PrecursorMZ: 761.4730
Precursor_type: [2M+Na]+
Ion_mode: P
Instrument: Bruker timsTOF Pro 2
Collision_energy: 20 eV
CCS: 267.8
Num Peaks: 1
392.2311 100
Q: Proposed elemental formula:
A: C22H31N3O2
